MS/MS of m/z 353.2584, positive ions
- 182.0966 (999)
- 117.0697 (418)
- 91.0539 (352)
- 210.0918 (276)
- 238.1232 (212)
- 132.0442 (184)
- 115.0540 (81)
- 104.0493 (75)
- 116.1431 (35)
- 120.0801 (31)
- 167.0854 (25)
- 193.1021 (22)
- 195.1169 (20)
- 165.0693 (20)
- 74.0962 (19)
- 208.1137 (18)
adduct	[M]+
formula	C23H33N2O+
class	Benzene and substituted derivatives / Diphenylmethanes
smiles	CC(C)[N+](C)(CCC(C(N)=O)(c1ccccc1)c1ccccc1)C(C)C
name	isopropamide
instrument	Orbitrap ID-X
collision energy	NCE 60%
